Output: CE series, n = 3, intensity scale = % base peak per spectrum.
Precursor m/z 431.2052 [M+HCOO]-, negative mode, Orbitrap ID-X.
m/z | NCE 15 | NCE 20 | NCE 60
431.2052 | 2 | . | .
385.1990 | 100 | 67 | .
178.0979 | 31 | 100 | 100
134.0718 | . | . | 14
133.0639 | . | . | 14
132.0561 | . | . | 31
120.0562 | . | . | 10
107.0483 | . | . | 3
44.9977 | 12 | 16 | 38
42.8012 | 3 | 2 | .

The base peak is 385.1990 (C19H25N6O3-) when the collision energy is low and 178.0979 (C9H12N3O-) when it is high.
Top-ranked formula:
C19H26N6O3
Enter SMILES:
n1cc(NC(=O)NC2CCCOC2c2cnn(C)c2)ccc1N1CCOCC1
